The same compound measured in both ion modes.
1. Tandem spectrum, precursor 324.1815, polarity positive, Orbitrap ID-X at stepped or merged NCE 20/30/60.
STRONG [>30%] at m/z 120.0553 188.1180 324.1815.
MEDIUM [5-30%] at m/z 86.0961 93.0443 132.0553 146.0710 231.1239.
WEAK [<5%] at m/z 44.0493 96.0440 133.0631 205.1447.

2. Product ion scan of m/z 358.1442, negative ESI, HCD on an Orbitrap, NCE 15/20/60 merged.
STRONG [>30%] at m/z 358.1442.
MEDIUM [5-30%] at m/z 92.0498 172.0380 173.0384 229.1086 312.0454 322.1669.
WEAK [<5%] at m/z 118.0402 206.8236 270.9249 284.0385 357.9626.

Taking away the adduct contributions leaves 323.1742 from 324.1815 as [M+H]+, 323.1748 from 358.1442 as [M+Cl]-.
1. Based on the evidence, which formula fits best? C18H21N5O
2. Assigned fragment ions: from the [M+H]+ precursor, 231.1239 C12H15N4O+; 188.1180 C11H14N3+; 146.0710 C8H8N3+; 132.0553 C7H6N3+; 120.0553 C6H6N3+
3. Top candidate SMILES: CC(C)CC(NC(=O)Nc1ccccc1)c1nnc2ccccn12
